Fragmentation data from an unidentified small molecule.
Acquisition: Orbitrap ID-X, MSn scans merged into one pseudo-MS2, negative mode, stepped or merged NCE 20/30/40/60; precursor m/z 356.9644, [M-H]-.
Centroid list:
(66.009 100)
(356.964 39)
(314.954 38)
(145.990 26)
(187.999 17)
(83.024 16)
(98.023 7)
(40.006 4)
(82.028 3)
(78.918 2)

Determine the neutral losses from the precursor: C2H2O (ketene) to 314.954. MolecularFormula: C11H11BrN4O3S. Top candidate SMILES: CC(=O)Nc1n[nH]c(S(=O)(=O)Cc2ccc(Br)cc2)n1.
